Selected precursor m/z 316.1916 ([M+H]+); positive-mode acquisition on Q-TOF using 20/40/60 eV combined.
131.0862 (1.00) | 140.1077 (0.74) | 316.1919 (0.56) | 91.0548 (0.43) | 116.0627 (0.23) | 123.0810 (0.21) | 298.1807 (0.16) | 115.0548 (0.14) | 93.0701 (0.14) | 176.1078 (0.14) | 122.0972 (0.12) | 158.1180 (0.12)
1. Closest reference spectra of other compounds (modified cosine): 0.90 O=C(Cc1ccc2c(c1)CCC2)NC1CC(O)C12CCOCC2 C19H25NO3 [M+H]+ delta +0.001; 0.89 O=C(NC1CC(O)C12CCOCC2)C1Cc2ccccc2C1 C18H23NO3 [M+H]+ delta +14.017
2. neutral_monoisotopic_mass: 315.1834
3. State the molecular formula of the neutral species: C19H25NO3
4. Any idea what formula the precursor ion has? C19H26NO3+
5. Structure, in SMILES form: O=C(Cc1cccc(C2CC2)c1)NC1CC(O)C12CCOCC2
